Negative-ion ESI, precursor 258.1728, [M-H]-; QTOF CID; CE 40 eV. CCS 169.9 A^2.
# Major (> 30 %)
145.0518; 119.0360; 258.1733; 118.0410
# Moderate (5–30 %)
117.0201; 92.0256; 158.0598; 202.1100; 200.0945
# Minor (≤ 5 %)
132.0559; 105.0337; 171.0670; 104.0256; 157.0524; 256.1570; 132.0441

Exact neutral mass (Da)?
259.1797
What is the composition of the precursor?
C14H20N5-
Peak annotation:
202.1100 C10H12N5-, 200.0945 C10H10N5-, 158.0598 C8H6N4-, 145.0518 C7H5N4-, 119.0360 C5H3N4-, 118.0410 C6H4N3-, 117.0201 C5HN4-, 92.0256 C4H2N3-
Identify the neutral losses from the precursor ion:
C4H8 (butene) to 202.1100
What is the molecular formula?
C14H21N5
Rings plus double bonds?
7
Which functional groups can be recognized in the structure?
tertiary amine, aniline nitrogen, nitrile, piperidine
Please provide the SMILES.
CCCCN1CCC(Nc2cnc(C#N)cn2)CC1
